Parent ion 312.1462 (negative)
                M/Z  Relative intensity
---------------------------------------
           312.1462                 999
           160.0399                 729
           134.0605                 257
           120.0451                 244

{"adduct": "[M-H]-", "formula": "C16H19N5O2", "precursor_ion": "C16H18N5O2-", "fragments": "160.0399 C9H6NO2-, 134.0605 C8H8NO-, 120.0451 C7H6NO-", "smiles": "CN(C)c1ccnc(CNC(=O)CNC(=O)c2ccccc2)n1", "instrument": "Orbitrap ID-X", "collision_energy": "30% (normalized)"}
